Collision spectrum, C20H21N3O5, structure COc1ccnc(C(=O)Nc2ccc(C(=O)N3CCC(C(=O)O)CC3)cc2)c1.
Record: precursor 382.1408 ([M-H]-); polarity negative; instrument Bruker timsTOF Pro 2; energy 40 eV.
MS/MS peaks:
80.0506:13[C5H6N-] 94.0281:73[C5H4NO-] 197.0672:12 197.0716:37[C12H9N2O-] 212.0587:100 255.0754:20[C14H11N2O3-] 262.0968:14[C16H12N3O-] 266.0998:21 267.0727:15[C15H11N2O3-] 282.0917:12 283.0907:12 294.1001:20 322.1185:15[C18H16N3O3-] 338.1411:18 338.1526:14 382.1364:24[C20H20N3O5-]
CCS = 235.4
